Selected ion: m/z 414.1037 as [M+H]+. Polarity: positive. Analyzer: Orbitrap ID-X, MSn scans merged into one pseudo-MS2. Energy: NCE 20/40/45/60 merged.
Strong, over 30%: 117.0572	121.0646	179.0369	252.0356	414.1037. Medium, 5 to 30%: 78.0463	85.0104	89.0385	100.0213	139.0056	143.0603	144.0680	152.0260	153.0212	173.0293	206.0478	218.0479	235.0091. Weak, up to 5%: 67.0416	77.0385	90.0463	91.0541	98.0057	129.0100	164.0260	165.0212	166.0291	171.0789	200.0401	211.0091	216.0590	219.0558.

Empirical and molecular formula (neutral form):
C21H20ClN3O2S
Report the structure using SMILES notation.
COc1ccc(CCC(=O)Nc2c3c(nn2-c2ccc(Cl)cc2)CSC3)cc1
